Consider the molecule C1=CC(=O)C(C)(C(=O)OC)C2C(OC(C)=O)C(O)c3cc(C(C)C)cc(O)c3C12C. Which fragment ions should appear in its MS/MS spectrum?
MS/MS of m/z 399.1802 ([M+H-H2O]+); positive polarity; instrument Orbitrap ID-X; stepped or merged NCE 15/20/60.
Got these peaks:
209.0964 408 C15H13O+
212.0835 283 C14H12O2+
227.1070 386 C15H15O2+
269.1538 275 C18H21O2+
279.1386 399 C19H19O2+
297.1491 958 C19H21O3+
325.1440 577 C20H21O4+
339.1595 999 C21H23O4+
